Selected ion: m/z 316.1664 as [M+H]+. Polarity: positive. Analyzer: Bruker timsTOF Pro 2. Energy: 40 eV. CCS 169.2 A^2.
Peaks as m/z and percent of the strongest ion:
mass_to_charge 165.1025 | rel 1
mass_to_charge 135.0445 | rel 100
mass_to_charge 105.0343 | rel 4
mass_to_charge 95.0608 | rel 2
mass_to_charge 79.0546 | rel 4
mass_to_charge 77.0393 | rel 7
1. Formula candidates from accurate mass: C8H23FN7O3P (+2.3 ppm), C17H21N3O3 (+2.6 ppm), C14H25ClF3NO (+4.6 ppm); 33 CHNOPSFCl formulas within 10 ppm
2. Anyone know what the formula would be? C17H21N3O3
3. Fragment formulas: 135.0445 C8H7O2+, 105.0343 C7H5O+, 79.0546 C6H7+, 77.0393 C6H5+
4. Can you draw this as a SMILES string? Cn1cc(C2OCCCC2NCc2cccc3c2OCO3)cn1
